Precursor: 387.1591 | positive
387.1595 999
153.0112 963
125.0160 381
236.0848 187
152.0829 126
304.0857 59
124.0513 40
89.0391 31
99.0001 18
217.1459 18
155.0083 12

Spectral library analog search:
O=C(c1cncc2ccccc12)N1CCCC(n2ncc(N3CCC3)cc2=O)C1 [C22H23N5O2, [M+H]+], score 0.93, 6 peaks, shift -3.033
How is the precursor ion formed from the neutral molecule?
[M+H]+
Predicted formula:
C20H23ClN4O2
Can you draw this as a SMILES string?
Cc1ccc(Cl)cc1C(=O)N1CCCC(n2ncc(N3CCC3)cc2=O)C1
Which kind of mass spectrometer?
Bruker timsTOF Pro 2
Collision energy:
20/40/60 eV combined
CCS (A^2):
193.6
